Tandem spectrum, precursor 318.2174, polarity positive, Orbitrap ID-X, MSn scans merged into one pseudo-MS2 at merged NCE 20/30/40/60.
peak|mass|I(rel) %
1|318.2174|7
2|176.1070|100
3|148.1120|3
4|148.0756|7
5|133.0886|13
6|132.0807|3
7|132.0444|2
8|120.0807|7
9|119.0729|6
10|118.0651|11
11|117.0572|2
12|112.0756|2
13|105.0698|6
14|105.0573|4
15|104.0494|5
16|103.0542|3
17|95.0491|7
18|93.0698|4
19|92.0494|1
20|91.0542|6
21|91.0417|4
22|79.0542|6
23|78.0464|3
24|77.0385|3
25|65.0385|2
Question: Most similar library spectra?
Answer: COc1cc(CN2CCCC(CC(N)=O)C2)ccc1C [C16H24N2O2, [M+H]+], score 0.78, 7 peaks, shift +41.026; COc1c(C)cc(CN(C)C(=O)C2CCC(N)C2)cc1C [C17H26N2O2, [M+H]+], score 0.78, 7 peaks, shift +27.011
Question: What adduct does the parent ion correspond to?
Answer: [M+H]+
Question: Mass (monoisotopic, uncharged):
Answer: 317.2103
Question: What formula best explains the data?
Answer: C18H27N3O2
Question: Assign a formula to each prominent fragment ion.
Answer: 176.1070 C11H14NO+; 148.0756 C9H10NO+; 133.0886 C9H11N+; 120.0807 C8H10N+; 118.0651 C8H8N+; 105.0698 C8H9+; 95.0491 C6H7O+; 91.0542 C7H7+
Question: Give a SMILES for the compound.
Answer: CCN(CC)c1ccc(C(=O)N2CCN3CCOCC3C2)cc1
Question: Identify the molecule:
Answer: N,N-diethyl-4-{octahydropyrazino[2,1-c][1,4]oxazine-8-carbonyl}aniline
